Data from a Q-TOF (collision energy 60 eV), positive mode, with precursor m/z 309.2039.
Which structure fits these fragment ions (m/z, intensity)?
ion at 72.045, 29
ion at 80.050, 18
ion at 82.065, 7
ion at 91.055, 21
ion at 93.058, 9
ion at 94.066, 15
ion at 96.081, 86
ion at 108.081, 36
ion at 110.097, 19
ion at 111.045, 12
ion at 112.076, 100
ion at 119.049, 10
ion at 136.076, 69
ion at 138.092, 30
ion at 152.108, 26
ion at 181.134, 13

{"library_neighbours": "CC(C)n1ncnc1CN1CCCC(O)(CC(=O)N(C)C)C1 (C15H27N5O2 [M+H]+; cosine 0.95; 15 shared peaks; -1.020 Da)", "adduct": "[M+H]+", "formula": "C14H24N6O2", "groups": "amide, alcohol, tertiary amine, piperidine", "smiles": "CN(C)C(=O)CC1(O)CCCN(Cc2nnnn2C2CC2)C1"}
